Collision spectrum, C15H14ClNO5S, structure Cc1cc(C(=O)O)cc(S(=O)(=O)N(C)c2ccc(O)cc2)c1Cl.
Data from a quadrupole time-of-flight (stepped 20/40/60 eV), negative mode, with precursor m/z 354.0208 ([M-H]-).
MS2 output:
Tall (>30%): m/z 169.006 [C8H6ClO2-] / 232.968 [C8H6ClO4S-]
Medium (5-30%): m/z 89.040 [C7H5-] / 133.030 [C8H5O2-]
CCS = 167.9
